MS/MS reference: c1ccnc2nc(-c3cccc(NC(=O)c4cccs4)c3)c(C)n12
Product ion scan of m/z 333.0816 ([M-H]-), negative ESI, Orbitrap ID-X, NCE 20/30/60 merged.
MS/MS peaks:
Product m/z,Intensity [%],ion
249.0772,100,C14H9N4O-
82.9955,95,C4H3S-
333.0807,78,C18H13N4OS-
41.9980,12,CNO-
221.0823,3,C13H9N4-
56.9798,3,
